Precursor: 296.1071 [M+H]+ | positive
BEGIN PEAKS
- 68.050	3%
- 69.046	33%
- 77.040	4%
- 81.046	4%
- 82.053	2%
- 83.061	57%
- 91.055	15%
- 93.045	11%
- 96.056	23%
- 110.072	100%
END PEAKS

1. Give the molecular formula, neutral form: C13H17N3O3S
2. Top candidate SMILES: COc1ccc(C)cc1S(=O)(=O)N(C)c1cnn(C)c1
3. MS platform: Bruker timsTOF Pro 2
4. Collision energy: 60 eV
5. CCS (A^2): 167.6
